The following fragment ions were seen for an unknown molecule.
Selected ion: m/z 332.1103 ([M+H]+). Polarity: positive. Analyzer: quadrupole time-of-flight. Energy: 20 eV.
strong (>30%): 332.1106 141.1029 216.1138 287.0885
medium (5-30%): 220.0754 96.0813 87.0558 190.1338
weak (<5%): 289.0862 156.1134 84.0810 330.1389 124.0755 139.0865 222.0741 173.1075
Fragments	287.0885 C12H19N2O2S2+, 220.0754 C7H14N3O3S+, 141.1029 C7H13N2O+
Formula	C13H21N3O3S2
Rdbe	5
Groups	amide; tertiary amine; sulfonamide; piperidine; thiophene
Name	2-[4-(5-ethylthiophene-2-sulfonamido)piperidin-1-yl]acetamide
Smiles	CCc1ccc(S(=O)(=O)NC2CCN(CC(N)=O)CC2)s1
